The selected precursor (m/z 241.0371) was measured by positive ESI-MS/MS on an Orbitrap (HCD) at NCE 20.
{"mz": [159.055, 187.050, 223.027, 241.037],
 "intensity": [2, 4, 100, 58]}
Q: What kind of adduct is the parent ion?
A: [M+H]+
Q: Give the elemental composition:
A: C10H9ClN2O3
Q: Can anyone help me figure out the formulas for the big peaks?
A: 223.027 C10H8ClN2O2+; 187.050 C10H7N2O2+
Q: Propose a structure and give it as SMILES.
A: O=C(O)c1ccc(Cl)c(N2CCNC2=O)c1
